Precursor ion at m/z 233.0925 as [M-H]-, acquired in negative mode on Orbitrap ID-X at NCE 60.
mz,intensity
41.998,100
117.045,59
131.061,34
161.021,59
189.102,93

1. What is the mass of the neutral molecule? 234.1004
2. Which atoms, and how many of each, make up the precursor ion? C12H13N2O3-
3. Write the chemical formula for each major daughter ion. 189.102 C11H13N2O-; 131.061 C8H7N2-; 117.045 C7H5N2-; 41.998 CNO-
4. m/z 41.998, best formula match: CNO-
5. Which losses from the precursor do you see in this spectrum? CO2 (carbon dioxide) to 189.102
6. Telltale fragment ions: 41.998 = cyanate
7. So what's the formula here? C12H14N2O3
8. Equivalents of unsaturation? 7
9. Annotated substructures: carboxylic acid, lactam, aniline nitrogen, benzene ring
10. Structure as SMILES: CC1Nc2ccc(C(=O)O)cc2NC(=O)C1C
